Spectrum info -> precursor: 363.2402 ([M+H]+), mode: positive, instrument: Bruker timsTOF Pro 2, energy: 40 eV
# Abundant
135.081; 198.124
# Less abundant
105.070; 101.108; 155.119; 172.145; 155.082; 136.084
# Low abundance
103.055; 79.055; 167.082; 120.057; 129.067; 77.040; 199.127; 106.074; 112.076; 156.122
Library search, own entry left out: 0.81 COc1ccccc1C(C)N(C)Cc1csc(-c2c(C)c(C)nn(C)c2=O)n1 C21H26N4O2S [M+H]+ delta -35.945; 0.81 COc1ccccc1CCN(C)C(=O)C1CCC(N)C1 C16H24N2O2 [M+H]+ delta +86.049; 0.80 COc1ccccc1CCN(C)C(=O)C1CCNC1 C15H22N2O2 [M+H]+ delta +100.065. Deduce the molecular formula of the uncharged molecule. C19H30N4O3. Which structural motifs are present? amide, methoxy, tertiary amine, urea, benzene ring, piperazine. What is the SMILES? COc1ccccc1C(C)N(C)C(=O)NCCC(=O)N1CCN(C)CC1.
